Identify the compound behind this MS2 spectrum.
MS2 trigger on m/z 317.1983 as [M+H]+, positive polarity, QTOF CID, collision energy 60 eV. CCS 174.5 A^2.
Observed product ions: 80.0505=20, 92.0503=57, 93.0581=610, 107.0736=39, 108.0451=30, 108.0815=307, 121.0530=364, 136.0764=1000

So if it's [M+H]+, the molecule itself is 317.1983 - 1.0073 = 316.1910 Da.
Tolerance 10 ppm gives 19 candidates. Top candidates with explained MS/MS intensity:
C14H25FN4O3 -0.1 ppm, 100%
C10H24N10S +1.3 ppm, 100%
C17H24N4O2 +3.5 ppm, 100%
C12H25ClN8 +6.2 ppm, 100%
C10H24N10S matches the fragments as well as C17H24N4O2; still, the formula is C17H24N4O2 (+3.5 ppm, RDBE 8).
How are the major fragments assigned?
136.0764 C8H10NO+, loss of C9H15N3O
108.0815 C7H10N+, loss of C10H15N3O2
108.0451 C6H6NO+, loss of C11H19N3O
107.0736 C7H9N+, loss of C10H16N3O2
93.0581 C6H7N+, loss of C11H18N3O2
92.0503 C6H6N+, loss of C11H19N3O2
Portions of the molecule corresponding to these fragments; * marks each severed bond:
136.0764 *C(=O)c1ccn(C)c1CC
108.0815 *c1ccn(C)c1CC
108.0451 *C(=O)c1ccn(C)c1*
107.0736 *c1ccn(C)c1CC
Compound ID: 2-ethyl-1-methyl-N-[(1S,3R)-3-[(5-methyl-1,3,4-oxadiazol-2-yl)methyl]cyclopentyl]-1H-pyrrole-3-carboxamide; molecular formula C17H24N4O2; SMILES CCc1c(C(=O)NC2CCC(Cc3nnc(C)o3)C2)ccn1C
